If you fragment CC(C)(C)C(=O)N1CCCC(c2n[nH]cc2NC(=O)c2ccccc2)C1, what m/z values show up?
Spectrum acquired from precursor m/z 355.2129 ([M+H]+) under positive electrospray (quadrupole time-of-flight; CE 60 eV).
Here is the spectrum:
large, 30-100%: [77.040 [C6H5+], 105.034 [C7H5O+]]
medium, 5-30%: [122.035 [C5H4N3O+], 161.083 [C8H9N4+]]
small, 0-5%: [91.055, 94.066 [C6H8N+], 104.050 [C7H6N+], 120.056 [C6H6N3+], 133.078 [C8H9N2+], 146.073 [C8H8N3+], 149.095 [C10H13O+], 180.081, 181.089, 184.087 [C11H10N3+], 209.096, 224.119 [C14H14N3+]]
CCS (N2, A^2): 186.7
